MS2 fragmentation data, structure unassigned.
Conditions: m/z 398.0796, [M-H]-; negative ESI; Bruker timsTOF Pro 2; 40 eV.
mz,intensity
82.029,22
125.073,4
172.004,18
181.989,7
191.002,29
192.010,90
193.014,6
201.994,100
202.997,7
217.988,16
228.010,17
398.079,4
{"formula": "C17H16F3N3O3S", "smiles": "Cc1cc(CN(C)C(=O)CC2Sc3ccc(C(F)(F)F)cc3NC2=O)no1"}
